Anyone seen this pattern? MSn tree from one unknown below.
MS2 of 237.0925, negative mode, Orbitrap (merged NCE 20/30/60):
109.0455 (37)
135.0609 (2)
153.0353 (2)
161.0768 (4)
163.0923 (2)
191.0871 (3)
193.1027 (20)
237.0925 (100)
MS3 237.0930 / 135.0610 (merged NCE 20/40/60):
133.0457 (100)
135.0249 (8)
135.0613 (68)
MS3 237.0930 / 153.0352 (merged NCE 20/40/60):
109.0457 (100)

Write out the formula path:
C13H14FO3-, minus C4H6O3 gives C9H8F-
C13H14FO3-, minus C5H8O gives C8H6FO2-
{"adduct": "[M-H]-", "formula": "C13H15FO3", "smiles": "O=C(O)C1(Cc2ccc(F)cc2)CCCCO1"}
